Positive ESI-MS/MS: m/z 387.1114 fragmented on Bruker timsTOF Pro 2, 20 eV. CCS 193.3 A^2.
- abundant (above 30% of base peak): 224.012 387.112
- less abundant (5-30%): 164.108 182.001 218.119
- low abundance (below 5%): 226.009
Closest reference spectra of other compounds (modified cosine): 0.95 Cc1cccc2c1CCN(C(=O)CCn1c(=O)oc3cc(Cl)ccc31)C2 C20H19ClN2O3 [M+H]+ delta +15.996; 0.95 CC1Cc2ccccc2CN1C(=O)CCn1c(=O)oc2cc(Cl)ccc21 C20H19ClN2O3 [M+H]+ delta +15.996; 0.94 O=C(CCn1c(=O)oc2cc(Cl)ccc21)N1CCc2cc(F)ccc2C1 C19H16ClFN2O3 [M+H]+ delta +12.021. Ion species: [M+H]+. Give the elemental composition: C20H19ClN2O4. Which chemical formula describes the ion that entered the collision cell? C20H20ClN2O4+. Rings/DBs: 12. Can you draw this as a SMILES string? COc1cccc2c1CCN(C(=O)CCn1c(=O)oc3cc(Cl)ccc31)C2. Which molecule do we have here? 6-chloro-3-[3-(5-methoxy-1,2,3,4-tetrahydroisoquinolin-2-yl)-3-oxopropyl]-2,3-dihydro-1,3-benzoxazol-2-one.
